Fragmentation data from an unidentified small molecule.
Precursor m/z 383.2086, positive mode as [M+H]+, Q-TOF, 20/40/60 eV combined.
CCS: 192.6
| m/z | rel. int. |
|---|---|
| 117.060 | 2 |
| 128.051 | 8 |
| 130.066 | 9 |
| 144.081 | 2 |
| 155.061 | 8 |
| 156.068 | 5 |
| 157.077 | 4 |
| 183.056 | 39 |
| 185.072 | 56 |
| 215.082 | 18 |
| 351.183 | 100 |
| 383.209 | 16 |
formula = C21H26N4O3
name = 8-[5-(methoxymethyl)-1-phenyl-1H-pyrazole-4-carbonyl]-2-methyl-2,8-diazaspiro[4.5]decan-1-one
smiles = COCc1c(C(=O)N2CCC3(CCN(C)C3=O)CC2)cnn1-c1ccccc1
